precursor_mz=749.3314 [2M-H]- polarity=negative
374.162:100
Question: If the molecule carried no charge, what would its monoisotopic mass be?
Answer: 375.1695
Question: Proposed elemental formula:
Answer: C21H21N5O2
Question: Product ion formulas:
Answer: 374.162 C21H20N5O2-
Question: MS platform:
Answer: Bruker timsTOF Pro 2
Question: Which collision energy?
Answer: 40 eV
Question: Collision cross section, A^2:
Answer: 267.0
